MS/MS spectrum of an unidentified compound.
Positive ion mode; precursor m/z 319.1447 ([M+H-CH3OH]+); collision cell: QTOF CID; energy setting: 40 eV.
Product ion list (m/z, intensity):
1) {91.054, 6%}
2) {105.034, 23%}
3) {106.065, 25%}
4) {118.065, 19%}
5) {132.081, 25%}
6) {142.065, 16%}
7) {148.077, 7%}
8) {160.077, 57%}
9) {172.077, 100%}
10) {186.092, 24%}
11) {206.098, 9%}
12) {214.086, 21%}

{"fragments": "214.086 C13H12NO2+, 186.092 C12H12NO+, 172.077 C11H10NO+, 160.077 C10H10NO+, 132.081 C9H10N+, 118.065 C8H8N+, 106.065 C7H8N+, 105.034 C7H5O+", "formula": "C21H22N2O3", "smiles": "COCc1ccccc1NC(=O)CCCc1ncc(-c2ccccc2)o1"}
